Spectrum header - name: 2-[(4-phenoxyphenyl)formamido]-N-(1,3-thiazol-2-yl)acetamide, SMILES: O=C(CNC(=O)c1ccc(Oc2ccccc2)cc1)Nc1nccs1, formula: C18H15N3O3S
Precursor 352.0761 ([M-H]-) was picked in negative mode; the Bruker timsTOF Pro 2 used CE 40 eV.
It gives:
large (over 30%): 99.003,208.076
medium (5 to 30%): 252.067,131.038,93.036,169.066,224.072,175.026,65.015,120.021
small (up to 5%): 71.992,114.034
Collision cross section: 193.2
